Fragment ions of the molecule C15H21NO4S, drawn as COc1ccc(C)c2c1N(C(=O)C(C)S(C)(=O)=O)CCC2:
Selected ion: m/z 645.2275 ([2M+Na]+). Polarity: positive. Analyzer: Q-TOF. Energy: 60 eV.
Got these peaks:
198.0896,16 (C11H13NNaO+) / 224.1052,10 (C13H15NNaO+) / 334.1093,100 (C15H21NNaO4S+)
CCS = 248.8
